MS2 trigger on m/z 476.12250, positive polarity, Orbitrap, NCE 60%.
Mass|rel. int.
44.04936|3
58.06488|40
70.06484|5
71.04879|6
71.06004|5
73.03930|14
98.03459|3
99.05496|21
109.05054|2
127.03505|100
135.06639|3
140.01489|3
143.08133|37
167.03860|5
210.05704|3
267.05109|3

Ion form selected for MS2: [M+H]+
Formula: C18H23F2N5O4S2
Give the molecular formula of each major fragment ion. 167.03860 C6H7N4S+; 127.03505 C7H5F2+; 71.04879 C4H7O+; 70.06484 C4H8N+; 58.06488 C3H8N+
What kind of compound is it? Organosulfur compounds > Thioethers > Aryl thioethers
Connectivity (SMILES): N(c1cc(NC(C)C(O)CO)nc(SCc2cccc(F)c2F)n1)S(=O)(=O)N1CCC1
